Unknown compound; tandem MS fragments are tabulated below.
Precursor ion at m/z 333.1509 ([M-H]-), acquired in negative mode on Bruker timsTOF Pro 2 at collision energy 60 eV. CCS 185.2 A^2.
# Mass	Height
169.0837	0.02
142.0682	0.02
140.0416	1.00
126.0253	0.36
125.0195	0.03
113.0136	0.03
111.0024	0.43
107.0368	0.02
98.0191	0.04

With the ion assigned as [M-H]-, the free molecule has mass 333.1509 + 1.0073 = 334.1582.
43 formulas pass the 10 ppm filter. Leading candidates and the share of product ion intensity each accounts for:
C15H22N6OS +1.8 ppm, 100%
C12H20F2N6O3 +5.0 ppm, 99%
C14H26N2O5S +5.8 ppm, 99%
C15H22N6OS explains the most fragment signal, so it is taken as the formula (+1.8 ppm, 8 rings plus double bonds).
My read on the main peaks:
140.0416 C6H8N2S-, loss of C9H13N4O
126.0253 C5H6N2S-, loss of C10H15N4O
125.0195 C5H5N2S-, loss of C10H16N4O
Fragment-to-structure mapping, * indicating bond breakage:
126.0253 *Nc1nc(*)c(CC)s1
125.0195 *Nc1nc(*)c(CC)s1
The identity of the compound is CCCc1nc(NC(=O)NCc2nnc3n2CCC3)sc1CC, formula C15H22N6OS.
